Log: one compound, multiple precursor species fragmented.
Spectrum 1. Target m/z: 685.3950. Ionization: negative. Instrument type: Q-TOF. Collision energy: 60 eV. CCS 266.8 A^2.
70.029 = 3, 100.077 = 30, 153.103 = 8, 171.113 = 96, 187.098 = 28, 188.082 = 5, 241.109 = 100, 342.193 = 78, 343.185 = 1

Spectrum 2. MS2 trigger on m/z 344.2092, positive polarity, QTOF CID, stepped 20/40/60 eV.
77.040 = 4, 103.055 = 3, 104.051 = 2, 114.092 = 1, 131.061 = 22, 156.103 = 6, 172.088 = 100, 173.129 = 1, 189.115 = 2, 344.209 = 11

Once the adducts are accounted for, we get 343.2011 from 685.3950 as [2M-H]-, 343.2019 from 344.2092 as [M+H]+.
formula	C18H25N5O2
fragments	from the [M+H]+ precursor, 172.088 C10H10N3+; 156.103 C8H14NO2+; 77.040 C6H5+
smiles	Cc1nc(C(NC(=O)CCNC(=O)C(C)(C)C)c2ccccc2)n[nH]1
